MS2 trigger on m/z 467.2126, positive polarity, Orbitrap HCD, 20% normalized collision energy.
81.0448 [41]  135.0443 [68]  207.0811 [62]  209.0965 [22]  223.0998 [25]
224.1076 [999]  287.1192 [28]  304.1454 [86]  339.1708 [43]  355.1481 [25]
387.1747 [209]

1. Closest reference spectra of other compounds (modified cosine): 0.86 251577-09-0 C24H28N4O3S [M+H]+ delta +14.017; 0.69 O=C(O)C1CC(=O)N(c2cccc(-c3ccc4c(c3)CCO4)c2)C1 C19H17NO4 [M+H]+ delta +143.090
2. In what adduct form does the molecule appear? [M+H]+
3. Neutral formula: C25H30N4O3S
4. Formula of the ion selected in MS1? C25H31N4O3S+
5. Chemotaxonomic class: Amino acids, peptides, and analogues
6. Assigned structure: COC(=O)C(CCSC)NC(=O)c1ccc(CNCc2cnc[nH]2)cc1-c1ccccc1C
